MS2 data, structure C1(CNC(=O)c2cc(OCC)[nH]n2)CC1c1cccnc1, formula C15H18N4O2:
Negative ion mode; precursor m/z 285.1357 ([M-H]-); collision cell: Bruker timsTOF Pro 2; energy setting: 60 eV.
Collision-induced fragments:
(149.022 5)(C6H3N3O2-)  (125.021 7)(C4H3N3O2-)  (118.065 28)(C8H8N-)  (116.051 29)(C8H6N-)  (116.047 19)  (108.045 6)  (107.013 6)  (92.051 15)(C6H6N-)  (82.018 62)(C3H2N2O-)  (65.015 100)(C3HN2-)  (64.006 72)(C3N2-)
CCS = 174.1
